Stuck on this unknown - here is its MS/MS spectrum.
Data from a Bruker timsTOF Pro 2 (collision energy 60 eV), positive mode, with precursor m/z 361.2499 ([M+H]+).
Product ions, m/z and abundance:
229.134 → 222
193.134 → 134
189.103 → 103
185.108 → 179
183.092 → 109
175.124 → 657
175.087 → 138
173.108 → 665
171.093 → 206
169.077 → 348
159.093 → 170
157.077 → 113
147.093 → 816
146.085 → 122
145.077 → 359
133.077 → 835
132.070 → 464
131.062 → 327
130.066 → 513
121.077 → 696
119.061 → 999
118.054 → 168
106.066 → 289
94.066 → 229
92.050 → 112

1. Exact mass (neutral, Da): 360.2413
2. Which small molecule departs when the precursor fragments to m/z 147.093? C12H22O3
3. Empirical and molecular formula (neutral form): C21H32N2O3
4. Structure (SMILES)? CC(OC1CCCCCC1)C(=O)Nc1ccccc1N1CCC(O)CC1
